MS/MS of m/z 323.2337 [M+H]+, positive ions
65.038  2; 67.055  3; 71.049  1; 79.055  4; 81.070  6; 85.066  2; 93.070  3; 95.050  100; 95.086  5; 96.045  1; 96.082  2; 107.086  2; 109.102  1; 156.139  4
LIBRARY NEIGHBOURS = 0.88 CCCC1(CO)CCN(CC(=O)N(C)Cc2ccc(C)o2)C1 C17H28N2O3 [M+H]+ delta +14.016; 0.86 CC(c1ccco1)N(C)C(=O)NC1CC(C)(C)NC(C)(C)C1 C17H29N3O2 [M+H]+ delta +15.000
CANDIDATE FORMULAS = C11H30N8OS (+0.3 ppm), C18H30N2O3 (+2.4 ppm), C12H31N6O2P (+5.6 ppm), C15H34N2O3S (-8.0 ppm); 14 CHNOPSFCl formulas within 10 ppm
FORMULA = C18H30N2O3
PRECURSOR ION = C18H31N2O3+
GROUPS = urea, furan
NAME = 1-[(2-tert-butyloxan-3-yl)methyl]-3-methyl-3-[(5-methylfuran-2-yl)methyl]urea
SMILES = Cc1ccc(CN(C)C(=O)NCC2CCCOC2C(C)(C)C)o1
INSTRUMENT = Bruker timsTOF Pro 2
COLLISION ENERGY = 60 eV
CCS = 176.5
